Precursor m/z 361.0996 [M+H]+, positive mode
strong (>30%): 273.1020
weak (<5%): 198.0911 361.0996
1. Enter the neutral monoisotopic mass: 360.0932
2. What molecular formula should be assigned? C21H16N2O2S
3. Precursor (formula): C21H17N2O2S+
4. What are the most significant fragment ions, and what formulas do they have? 273.1020 C18H13N2O+; 198.0911 C13H12NO+
5. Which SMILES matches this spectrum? CC1SC2(C(=O)Nc3ccccc32)N(c2ccc3ccccc3c2)C1=O
6. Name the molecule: 5'-methyl-3'-(2-naphthyl)-1,3-dihydrospiro(2H-indole-3,2'-[1,3]-thiazolidine)-2,4'-dione
7. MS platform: Orbitrap ID-X
8. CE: NCE 20%
